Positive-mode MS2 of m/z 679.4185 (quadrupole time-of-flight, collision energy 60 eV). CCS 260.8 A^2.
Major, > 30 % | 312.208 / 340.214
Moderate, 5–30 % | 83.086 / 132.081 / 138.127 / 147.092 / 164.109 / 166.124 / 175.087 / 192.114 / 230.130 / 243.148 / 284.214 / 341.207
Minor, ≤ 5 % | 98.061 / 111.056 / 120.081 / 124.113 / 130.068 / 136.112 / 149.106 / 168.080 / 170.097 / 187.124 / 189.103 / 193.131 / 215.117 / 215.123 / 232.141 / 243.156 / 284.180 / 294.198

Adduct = [2M+H]+
Neutral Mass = 339.2059
Formula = C19H25N5O
Fragments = 340.214 C19H26N5O+, 230.130 C13H16N3O+, 192.114 C10H14N3O+, 175.087 C10H11N2O+, 147.092 C9H11N2+, 132.081 C9H10N+, 83.086 C6H11+
Smiles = Cc1c(C(=O)N2CCCC2c2cccnc2)nnn1CC1CCCC1
